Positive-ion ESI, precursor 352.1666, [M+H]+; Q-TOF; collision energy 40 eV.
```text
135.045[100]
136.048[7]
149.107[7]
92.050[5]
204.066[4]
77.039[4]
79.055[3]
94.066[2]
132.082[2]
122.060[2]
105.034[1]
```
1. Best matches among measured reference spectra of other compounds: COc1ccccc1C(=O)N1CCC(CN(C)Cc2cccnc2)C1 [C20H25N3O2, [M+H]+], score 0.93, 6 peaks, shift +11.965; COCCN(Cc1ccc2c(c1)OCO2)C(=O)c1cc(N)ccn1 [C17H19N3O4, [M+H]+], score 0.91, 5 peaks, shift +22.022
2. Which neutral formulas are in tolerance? C20H21N3O3 (+2.9 ppm), C12H25N5O5S (+4.8 ppm), C13H18FN9O2 (+7.3 ppm), C10H22ClF4N7 (+9.1 ppm); 52 CHNOPSFCl formulas within 10 ppm
3. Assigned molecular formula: C20H21N3O3
4. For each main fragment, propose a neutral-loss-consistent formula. 149.107 C9H13N2+, 135.045 C8H7O2+, 92.050 C6H6N+
5. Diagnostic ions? 77.039 = phenyl
6. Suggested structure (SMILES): O=C1CC(NCc2cccc3c2OCO3)C(c2cccnc2)N1C1CC1
7. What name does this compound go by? (4R,5S)-4-{[(1,3-dioxaindan-4-yl)methyl]amino}-1-cyclopropyl-5-(pyridin-3-yl)pyrrolidin-2-one
